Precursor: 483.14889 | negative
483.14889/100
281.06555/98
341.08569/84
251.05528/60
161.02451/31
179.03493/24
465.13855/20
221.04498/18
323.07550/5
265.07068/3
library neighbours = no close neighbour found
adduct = [M-H]-
formula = C22H28O12
smiles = CC(COC1OC(COC(=O)C=Cc2ccc(O)c(O)c2)C(O)C(O)C1O)C1(O)COC(=O)C1
instrument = Orbitrap ID-X
collision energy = 20% (normalized)
